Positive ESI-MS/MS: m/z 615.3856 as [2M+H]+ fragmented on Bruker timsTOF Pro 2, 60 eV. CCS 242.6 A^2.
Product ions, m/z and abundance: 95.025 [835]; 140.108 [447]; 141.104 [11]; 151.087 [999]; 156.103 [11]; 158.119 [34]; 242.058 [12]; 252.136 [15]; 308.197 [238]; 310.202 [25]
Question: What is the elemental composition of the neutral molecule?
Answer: C16H25N3O3
Question: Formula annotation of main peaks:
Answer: 151.087 C8H11N2O+, 140.108 C8H14NO+, 95.025 C4H3N2O+
Question: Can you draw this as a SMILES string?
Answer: CC(C)(C)n1cc(C(=O)N2CCCCC2CCC(=O)O)cn1
Question: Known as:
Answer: 3-[1-(1-tert-butyl-1H-pyrazole-4-carbonyl)piperidin-2-yl]propanoic acid
